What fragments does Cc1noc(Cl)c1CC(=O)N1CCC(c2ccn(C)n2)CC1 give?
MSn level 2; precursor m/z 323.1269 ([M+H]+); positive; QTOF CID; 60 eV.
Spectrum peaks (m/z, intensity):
149.1081 | 30 [C9H13N2+]
133.0765 | 21 [C8H9N2+]
121.0762 | 32 [C7H9N2+]
109.0764 | 100 [C6H9N2+]
95.0608 | 97 [C5H7N2+]
94.0656 | 24 [C6H8N+]
75.9949 | 53 [C2H3ClN+]
Collision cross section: 164.2
